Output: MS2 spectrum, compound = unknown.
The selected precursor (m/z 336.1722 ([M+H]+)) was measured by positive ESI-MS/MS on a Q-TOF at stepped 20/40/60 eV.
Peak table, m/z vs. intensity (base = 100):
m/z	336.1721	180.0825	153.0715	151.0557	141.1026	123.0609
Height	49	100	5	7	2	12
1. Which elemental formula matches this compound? C17H22FN3O3
2. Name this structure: 1-[2-(6-fluoro-2,3,4,5-tetrahydro-1,4-benzoxazepin-4-yl)acetyl]piperidine-3-carboxamide
3. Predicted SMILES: C1CC(C(N)=O)CN(C(=O)CN2CCOc3cccc(F)c3C2)C1
